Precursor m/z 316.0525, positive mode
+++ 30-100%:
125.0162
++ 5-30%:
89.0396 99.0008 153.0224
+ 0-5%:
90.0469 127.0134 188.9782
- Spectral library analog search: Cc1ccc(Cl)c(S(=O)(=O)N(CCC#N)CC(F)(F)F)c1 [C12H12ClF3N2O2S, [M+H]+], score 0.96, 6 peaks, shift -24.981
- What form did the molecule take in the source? [M+H]+
- Top-ranked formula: C12H14ClN3O3S
- Annotate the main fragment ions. 90.0469 C7H6+; 89.0396 C7H5+
- Give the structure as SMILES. c1c(C)ccc(Cl)c1S(=O)(=O)Nc1nnc(C(C)C)o1
- Instrument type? Bruker timsTOF Pro 2
- Collision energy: 40 eV
- Collision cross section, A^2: 167.7
